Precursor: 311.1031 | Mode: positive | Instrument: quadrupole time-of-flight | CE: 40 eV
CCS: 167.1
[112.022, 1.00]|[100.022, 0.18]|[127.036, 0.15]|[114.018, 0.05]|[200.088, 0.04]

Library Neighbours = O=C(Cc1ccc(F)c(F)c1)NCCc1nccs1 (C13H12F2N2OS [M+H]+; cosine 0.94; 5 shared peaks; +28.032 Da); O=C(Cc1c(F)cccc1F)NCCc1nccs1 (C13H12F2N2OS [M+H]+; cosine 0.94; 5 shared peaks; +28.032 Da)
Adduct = [M+H]+
Candidate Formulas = C11H20Cl2N4O2 (-1.6 ppm), C15H16F2N2OS (+2.2 ppm), C9H18N4O6S (+3.6 ppm); 58 CHNOPSFCl formulas within 10 ppm
Formula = C15H16F2N2OS
Smiles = CCN(CCc1nccs1)C(=O)Cc1ccc(F)c(F)c1
